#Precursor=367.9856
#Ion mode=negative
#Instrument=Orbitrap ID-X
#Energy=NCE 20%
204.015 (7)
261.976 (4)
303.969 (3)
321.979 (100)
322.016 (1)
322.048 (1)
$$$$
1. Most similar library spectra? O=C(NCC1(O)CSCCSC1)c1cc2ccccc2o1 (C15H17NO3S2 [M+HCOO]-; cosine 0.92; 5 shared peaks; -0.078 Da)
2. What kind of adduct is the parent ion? [M+HCOO]-
3. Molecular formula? C11H14ClNO2S3
4. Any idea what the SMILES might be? O=C(NCC1(O)CSCCSC1)c1ccc(Cl)s1
5. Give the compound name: 5-Chloro-N-[(6-hydroxy-1,4-dithiepan-6-yl)methyl]thiophene-2-carboxamide
